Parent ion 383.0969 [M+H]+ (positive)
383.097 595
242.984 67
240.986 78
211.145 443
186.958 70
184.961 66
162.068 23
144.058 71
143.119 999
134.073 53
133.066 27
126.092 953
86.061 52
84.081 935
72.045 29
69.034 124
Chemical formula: C17H23BrN2O3. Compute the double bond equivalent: 7. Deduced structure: CC(=O)N1CCC(NC(=O)CCCOc2ccc(Br)cc2)CC1. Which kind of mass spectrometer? Bruker timsTOF Pro 2. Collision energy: stepped 20/40/60 eV. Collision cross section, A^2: 181.2.
